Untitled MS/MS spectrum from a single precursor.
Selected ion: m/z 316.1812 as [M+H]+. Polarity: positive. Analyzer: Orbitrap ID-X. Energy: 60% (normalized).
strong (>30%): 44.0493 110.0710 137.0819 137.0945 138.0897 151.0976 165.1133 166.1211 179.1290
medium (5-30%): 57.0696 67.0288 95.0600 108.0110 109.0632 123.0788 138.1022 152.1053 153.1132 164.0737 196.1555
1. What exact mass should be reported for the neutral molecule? 315.1729
2. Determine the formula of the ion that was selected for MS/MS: C13H26N5O2S+
3. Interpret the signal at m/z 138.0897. C6H10N4+
4. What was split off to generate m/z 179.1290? C4H11NO2S
5. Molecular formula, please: C13H25N5O2S
6. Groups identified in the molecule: sulfonamide, pyrimidine
7. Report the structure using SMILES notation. CCCCS(=O)(=O)NCCNc1cc(NCC)nc(C)n1
